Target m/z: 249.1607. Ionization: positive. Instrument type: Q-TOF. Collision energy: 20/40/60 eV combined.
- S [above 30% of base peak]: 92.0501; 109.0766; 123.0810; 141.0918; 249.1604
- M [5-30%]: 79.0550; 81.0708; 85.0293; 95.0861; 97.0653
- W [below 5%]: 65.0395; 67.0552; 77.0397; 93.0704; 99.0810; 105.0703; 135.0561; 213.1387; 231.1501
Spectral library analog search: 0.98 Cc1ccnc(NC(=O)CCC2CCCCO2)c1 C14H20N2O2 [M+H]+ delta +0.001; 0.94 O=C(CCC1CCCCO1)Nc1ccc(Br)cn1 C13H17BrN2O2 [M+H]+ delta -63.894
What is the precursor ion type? [M+H]+
Formulas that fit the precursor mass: C7H20N8S (+1.0 ppm), C13H25ClO2 (-3.6 ppm), C14H20N2O2 (+3.8 ppm), C11H24N2O2S (-9.8 ppm); 7 CHNOPSFCl formulas within 10 ppm
What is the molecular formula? C14H20N2O2
For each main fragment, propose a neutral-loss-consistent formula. 141.0918 C8H13O2+, 123.0810 C8H11O+, 109.0766 C6H9N2+, 92.0501 C6H6N+, 81.0708 C6H9+
Resolved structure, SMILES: Cc1ccc(NC(=O)CCC2CCCCO2)nc1
